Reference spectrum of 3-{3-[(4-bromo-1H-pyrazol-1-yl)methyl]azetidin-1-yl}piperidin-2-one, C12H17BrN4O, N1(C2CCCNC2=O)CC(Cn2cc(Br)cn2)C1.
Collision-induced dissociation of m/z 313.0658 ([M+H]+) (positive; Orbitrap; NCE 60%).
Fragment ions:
55.0539: 44 = C4H7+; 68.0491: 75 = C4H6N+; 70.0648: 999 = C4H8N+; 82.0647: 277 = C5H8N+; 98.0597: 33 = C5H8NO+; 99.0913: 432 = C5H11N2+; 119.0600: 49 = C7H7N2+; 122.0960: 29 = C8H12N+; 127.0862: 189 = C6H11N2O+; 158.9549: 51 = C4H4BrN2+; 198.9864: 110 = C7H8BrN2+; 201.0021: 27 = C7H10BrN2+
